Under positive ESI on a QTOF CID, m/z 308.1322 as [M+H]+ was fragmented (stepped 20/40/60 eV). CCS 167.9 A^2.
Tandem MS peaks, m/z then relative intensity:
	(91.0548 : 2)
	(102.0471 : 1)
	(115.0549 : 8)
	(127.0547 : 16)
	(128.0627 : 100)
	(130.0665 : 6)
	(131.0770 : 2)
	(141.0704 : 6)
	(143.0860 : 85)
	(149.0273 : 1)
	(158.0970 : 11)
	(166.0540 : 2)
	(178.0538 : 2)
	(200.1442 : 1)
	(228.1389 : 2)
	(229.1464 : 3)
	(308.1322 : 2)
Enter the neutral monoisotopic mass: 307.1242
Which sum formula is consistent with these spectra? C16H21NO3S
Which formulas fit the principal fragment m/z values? 158.0970 C11H12N+, 143.0860 C11H11+, 128.0627 C10H8+, 127.0547 C10H7+, 115.0549 C9H7+
Class-specific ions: 91.0548 = benzyl/tropylium
Assigned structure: CC(C)(C(=O)N1Cc2ccccc2C2(CC2)C1)S(C)(=O)=O
